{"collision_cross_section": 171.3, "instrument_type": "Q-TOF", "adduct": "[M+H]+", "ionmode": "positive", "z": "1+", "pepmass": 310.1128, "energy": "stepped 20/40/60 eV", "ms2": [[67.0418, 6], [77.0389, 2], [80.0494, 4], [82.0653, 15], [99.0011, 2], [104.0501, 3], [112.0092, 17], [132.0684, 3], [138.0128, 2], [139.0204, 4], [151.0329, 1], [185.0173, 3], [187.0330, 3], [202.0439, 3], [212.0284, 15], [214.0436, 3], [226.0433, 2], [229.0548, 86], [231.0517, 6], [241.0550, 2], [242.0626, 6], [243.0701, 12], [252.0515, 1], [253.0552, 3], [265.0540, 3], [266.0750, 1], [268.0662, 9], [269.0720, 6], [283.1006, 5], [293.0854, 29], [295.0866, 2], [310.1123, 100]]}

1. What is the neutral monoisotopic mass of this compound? 309.1048
2. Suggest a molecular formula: C16H15N5S
3. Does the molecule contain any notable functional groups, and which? primary amine; aniline nitrogen; benzene ring; piperidine; pyrrolidine; pyrimidine
4. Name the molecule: rac-(1R,5S)-3-{3-phenyl-[1,2]thiazolo[4,5-d]pyrimidin-7-yl}-3-azabicyclo[3.1.0]hexan-1-amine
5. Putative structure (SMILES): NC12CC1CN(c1ncnc3c(-c4ccccc4)nsc13)C2
